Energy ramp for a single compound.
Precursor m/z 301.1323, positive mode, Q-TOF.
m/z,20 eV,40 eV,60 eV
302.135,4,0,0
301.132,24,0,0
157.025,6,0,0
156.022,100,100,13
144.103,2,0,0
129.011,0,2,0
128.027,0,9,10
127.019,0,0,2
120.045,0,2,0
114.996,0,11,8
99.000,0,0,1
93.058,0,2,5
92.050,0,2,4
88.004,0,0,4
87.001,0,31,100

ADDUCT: [M+H]+
FRAGMENTS: 156.022 C7H7ClNO+
FORMULA: C14H21ClN2O3
SMILES: COc1ncc(CN2CC(CO)OC(C)(C)C2)cc1Cl
